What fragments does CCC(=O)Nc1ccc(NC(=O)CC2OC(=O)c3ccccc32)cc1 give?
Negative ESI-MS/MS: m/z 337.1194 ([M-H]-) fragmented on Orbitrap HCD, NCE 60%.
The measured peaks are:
# MZ,Abundance,Ion
67.0297,100,
147.0446,87,C9H7O2-
163.0873,35,C9H11N2O-
79.0296,33,
133.0403,30,C7H5N2O-
195.0925,29,
